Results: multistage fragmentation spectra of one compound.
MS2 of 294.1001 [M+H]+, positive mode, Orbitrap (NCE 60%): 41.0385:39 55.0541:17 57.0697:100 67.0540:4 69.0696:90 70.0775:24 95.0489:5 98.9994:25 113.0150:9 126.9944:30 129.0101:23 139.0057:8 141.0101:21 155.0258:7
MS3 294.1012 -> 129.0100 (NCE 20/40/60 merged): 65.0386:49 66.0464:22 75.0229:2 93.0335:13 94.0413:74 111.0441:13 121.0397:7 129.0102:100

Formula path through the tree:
C14H17ClN3O2+ -(C8H11N3O)-> C6H6ClO+
Which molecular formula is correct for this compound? C14H16ClN3O2. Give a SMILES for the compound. CC(C)(C)C(=O)C(Oc1ccc(Cl)cc1)n1cncn1. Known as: triadimefon.
